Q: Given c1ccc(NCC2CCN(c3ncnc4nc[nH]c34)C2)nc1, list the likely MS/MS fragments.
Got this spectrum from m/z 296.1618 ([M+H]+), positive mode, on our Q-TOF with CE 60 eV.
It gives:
strong (>30%): 78.0341 107.0604 119.0352 121.0516 148.0623
medium (5-30%): 80.0495 92.0250 94.0403 120.0546 136.0621 160.0624 174.0764
weak (<5%): 131.0613 145.0767 186.0791 188.0948
Ion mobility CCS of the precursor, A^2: 164.1
